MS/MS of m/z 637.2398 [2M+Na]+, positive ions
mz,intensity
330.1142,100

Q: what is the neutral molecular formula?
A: C14H15F2N5O
Q: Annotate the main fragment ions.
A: 330.1142 C14H15F2N5NaO+
Q: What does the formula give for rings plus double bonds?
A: 9
Q: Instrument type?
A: Bruker timsTOF Pro 2
Q: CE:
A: 20/40/60 eV combined
Q: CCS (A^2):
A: 233.4
